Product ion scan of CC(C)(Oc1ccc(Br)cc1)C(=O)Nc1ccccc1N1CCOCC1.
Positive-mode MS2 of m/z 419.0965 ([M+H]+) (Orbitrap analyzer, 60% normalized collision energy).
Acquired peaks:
118.0526 | 0.224
119.0605 | 0.869
132.0683 | 0.327
134.0727 | 0.296
145.0762 | 0.466
146.0840 | 0.308
147.0918 | 0.331
159.0918 | 0.261
163.0868 | 1.000
176.0948 | 0.256
177.1026 | 0.340
178.1103 | 0.391
